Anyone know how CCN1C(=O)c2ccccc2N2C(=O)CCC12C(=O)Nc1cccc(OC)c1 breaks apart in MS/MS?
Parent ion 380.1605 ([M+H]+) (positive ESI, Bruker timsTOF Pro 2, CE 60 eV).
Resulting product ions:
# major
173.0715	201.0675
# moderate
117.0581	120.0454	130.0658	132.0450	145.0525	158.0608	160.0764	188.0715	246.0797	274.0749
Collision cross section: 190.8
